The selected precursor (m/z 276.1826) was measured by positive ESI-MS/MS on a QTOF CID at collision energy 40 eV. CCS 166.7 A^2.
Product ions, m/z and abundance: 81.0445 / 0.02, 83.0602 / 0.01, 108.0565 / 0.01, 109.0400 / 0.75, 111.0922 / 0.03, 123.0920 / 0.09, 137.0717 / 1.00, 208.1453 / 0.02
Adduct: [M+H]+
Formula: C14H21N5O
Smiles: CCn1nc(C)cc1C(=O)NCC(C)Cn1cccn1
